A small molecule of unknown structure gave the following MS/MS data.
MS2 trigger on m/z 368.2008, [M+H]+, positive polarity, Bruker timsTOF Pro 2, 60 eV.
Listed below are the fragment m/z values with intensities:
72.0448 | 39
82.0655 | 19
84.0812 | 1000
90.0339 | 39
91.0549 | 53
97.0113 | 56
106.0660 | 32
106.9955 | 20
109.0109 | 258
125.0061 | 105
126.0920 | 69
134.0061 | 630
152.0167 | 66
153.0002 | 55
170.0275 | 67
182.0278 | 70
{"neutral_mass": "367.1930", "precursor_ion": "C18H30N3O3S+", "fragments": "182.0278 C8H8NO2S+, 170.0275 C7H8NO2S+, 152.0167 C7H6NOS+, 134.0061 C7H4NS+, 126.0920 C7H12NO+, 125.0061 C6H5OS+, 109.0109 C6H5S+, 84.0812 C5H10N+", "diagnostic_ions": "91.0549 = benzyl/tropylium; 84.0812 = tetrahydropyridinium (piperidine type)", "formula": "C18H29N3O3S", "rdbe": "6", "groups": "amide; secondary amine; sulfonamide; benzene ring; piperidine", "smiles": "CC(=O)N1CCC(NCc2ccccc2S(=O)(=O)NC(C)(C)C)CC1"}
